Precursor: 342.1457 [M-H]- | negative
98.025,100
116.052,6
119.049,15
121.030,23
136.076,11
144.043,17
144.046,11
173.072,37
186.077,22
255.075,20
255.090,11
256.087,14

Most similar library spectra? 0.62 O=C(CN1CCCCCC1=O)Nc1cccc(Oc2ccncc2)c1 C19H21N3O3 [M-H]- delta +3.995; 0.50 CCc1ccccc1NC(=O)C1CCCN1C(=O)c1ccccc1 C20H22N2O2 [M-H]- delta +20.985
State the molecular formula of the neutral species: C18H21N3O4
Determine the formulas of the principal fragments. 173.072 C10H9N2O-, 144.046 C9H6NO-, 121.030 C7H5O2-, 116.052 C8H6N-, 98.025 C4H4NO2-
Identify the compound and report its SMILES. COCCN1CC(C(=O)NCc2coc(-c3ccccc3)n2)CC1=O
What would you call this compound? 1-(2-methoxyethyl)-5-oxo-N-[(2-phenyl-1,3-oxazol-4-yl)methyl]pyrrolidine-3-carboxamide
Instrument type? Bruker timsTOF Pro 2
Collision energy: 40 eV
CCS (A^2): 192.7
